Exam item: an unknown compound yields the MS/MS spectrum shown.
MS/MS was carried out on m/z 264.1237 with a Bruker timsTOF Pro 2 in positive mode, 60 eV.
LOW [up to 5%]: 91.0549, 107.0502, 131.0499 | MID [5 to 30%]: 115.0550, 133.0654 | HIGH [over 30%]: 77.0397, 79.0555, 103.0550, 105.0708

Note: [M+H]+ assumed; M = 264.1237 - 1.0073 = 263.1164 Da.
For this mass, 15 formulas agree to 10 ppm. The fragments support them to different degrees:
C14H17NO4 +2.5 ppm, 100%
C12H14FN5O -6.9 ppm, 100%
C14H18ClN3 -9.5 ppm, 100%
Peak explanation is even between C14H17NO4 and C14H18ClN3. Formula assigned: C14H17NO4 (+2.5 ppm, RDBE 7).
So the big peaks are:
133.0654 C9H9O+, loss of C5H9NO3
115.0550 C9H7+, loss of C5H11NO4
105.0708 C8H9+, loss of C6H9NO4
103.0550 C8H7+, loss of C6H11NO4
91.0549 C7H7+, loss of C7H11NO4; benzyl/tropylium
79.0555 C6H7+, loss of C8H11NO4
77.0397 C6H5+, loss of C8H13NO4; phenyl
The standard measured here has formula C14H17NO4 and structure CCN(CC(=O)O)C(=O)C1CCOc2ccccc21.
